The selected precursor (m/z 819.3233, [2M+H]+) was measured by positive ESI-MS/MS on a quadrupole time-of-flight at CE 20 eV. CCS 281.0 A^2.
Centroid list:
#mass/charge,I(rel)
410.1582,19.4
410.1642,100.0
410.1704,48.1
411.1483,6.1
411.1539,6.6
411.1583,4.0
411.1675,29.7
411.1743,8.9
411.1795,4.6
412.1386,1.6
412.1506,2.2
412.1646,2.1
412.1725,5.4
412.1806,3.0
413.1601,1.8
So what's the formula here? C21H23N5O2S
Major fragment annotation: 410.1642 C21H24N5O2S+
Number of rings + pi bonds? 13
